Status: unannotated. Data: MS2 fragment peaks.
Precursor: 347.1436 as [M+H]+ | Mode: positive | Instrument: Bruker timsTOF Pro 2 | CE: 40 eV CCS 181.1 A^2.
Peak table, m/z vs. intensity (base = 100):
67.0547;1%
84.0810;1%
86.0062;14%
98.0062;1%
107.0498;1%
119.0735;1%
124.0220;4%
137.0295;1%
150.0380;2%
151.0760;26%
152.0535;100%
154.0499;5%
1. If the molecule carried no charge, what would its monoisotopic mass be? 346.1351
2. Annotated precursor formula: C18H23N2O3S+
3. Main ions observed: 152.0535 C8H10NS+; 151.0760 C9H11O2+; 124.0220 C6H6NS+; 86.0062 C3H4NS+
4. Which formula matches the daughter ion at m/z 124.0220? C6H6NS+
5. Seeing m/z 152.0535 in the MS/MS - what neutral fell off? C10H13NO3
6. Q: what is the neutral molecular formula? C18H22N2O3S
7. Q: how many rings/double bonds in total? 9
8. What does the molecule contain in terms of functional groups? amide; methoxy; benzene ring; thiazole
9. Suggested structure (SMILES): n1ccsc1C1(NC(=O)Cc2ccc(OC)c(OC)c2)CCCC1
